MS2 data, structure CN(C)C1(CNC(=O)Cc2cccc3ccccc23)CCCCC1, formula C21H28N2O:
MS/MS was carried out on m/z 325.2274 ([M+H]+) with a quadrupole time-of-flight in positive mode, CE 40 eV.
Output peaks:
67.054 : 5; 93.070 : 3; 95.086 : 49; 112.113 : 61; 141.070 : 100; 153.070 : 3; 170.097 : 4; 186.092 : 6; 280.170 : 3
Collision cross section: 175.9
